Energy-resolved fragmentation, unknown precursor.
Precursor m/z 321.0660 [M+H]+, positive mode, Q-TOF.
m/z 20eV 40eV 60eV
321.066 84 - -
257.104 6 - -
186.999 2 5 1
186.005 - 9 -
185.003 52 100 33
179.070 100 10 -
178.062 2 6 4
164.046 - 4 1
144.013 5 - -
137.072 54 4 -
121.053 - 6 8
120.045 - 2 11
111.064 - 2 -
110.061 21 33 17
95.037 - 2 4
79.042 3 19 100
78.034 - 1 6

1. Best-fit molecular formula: C13H12N4O4S
2. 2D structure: Cc1cc(-c2nnc(NS(=O)(=O)c3cccnc3)o2)c(C)o1
3. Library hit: N-[5-(2,5-dimethylfuran-3-yl)-1,3,4-oxadiazol-2-yl]pyridine-3-sulfonamide
